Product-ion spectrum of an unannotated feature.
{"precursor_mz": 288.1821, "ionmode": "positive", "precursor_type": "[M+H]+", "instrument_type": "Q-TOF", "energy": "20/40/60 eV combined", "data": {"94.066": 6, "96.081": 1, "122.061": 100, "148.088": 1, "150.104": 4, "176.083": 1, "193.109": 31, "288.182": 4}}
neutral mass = 287.1746
precursor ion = C15H22N5O+
fragments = 193.109 C9H13N4O+; 122.061 C7H8NO+; 94.066 C6H8N+
formula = C15H21N5O
smiles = Cc1nc(C2CCCCN2C(=O)c2ccc(C)n2C)n[nH]1
